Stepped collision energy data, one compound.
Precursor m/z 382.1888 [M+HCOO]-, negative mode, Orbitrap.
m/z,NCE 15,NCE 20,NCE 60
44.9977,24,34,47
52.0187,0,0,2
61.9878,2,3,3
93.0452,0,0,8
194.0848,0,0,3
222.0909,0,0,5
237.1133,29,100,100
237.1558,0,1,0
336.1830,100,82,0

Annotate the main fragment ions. 336.1830 C19H22N5O-
Elemental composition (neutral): C19H23N5O
What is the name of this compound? N-BUTYL-2-{5,7-DIMETHYL-2-PHENYL-[1,2,4]TRIAZOLO[1,5-A]PYRIMIDIN-6-YL}ACETAMIDE
Elucidated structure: CCCCNC(=O)Cc1c(C)nc2nc(-c3ccccc3)nn2c1C
